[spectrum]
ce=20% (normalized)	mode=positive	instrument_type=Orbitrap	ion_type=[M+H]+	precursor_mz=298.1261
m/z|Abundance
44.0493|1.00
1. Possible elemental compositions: C12H18F3NO4 (+0.1 ppm), C18H19NOS (+0.3 ppm), C10H23N3O3S2 (+2.5 ppm), C15H17F2NO3 (+4.0 ppm), C12H22Cl2FN3 (+4.5 ppm); 12 CHNOPSFCl formulas within 5 ppm
2. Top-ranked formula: C18H19NOS
3. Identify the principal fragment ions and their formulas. 44.0493 C2H6N+
4. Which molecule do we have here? duloxetine
5. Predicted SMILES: CNCCC(Oc1cccc2ccccc12)c1cccs1
